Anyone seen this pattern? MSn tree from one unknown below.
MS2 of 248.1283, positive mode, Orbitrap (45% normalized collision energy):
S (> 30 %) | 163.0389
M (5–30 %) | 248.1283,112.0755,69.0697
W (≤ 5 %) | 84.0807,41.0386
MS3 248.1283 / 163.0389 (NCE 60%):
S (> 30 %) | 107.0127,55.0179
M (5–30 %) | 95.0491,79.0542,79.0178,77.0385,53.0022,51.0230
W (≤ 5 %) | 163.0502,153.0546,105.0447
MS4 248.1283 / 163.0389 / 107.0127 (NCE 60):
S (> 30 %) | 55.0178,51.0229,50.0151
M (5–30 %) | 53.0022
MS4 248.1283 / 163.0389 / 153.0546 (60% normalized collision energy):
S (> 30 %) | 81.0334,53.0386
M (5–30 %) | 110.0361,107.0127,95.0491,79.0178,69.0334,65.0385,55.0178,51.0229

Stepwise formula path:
C14H18NO3+, minus C5H11N gives C9H7O3+, minus C3H4O gives C6H3O2+
{"adduct": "[M+H]+", "formula": "C14H17NO3", "smiles": "O=C(c1ccc2c(c1)OCCO2)N1CCCCC1"}
